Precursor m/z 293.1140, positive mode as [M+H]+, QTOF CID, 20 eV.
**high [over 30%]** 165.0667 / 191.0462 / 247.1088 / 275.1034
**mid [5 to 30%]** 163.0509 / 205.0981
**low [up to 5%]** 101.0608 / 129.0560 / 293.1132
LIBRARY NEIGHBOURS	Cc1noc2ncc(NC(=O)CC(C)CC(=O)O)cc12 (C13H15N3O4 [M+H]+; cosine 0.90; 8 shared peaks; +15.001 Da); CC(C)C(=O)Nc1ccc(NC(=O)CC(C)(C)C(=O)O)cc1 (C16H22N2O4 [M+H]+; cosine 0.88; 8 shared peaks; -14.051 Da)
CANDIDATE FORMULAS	C20H14F2 (+1.3 ppm), C14H16N2O5 (+2.7 ppm), C14H17ClN4O (-8.1 ppm); 37 CHNOPSFCl formulas within 10 ppm
FORMULA	C14H16N2O5
FRAGMENTS	275.1034 C14H15N2O4+, 247.1088 C13H15N2O3+, 191.0462 C9H7N2O3+
GROUPS	carboxylic acid, amide, benzene ring
SMILES	Cn1c(=O)oc2cc(NC(=O)CC(C)(C)C(=O)O)ccc21
NAME	2,2-dimethyl-3-[(3-methyl-2-oxo-2,3-dihydro-1,3-benzoxazol-6-yl)carbamoyl]propanoic acid
